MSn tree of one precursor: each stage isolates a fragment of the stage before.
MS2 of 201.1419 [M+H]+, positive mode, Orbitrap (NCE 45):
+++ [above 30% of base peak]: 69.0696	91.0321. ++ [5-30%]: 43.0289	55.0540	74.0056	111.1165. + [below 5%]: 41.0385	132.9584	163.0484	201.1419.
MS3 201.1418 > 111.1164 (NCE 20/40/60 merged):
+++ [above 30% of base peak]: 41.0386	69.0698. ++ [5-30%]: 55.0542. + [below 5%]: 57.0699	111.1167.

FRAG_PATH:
C10H21N2S+ -(C2H6N2S)-> C8H15+
- What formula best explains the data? C10H20N2S
- Structure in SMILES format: CSC1=NC(C)(C)CCC(C)(C)N1
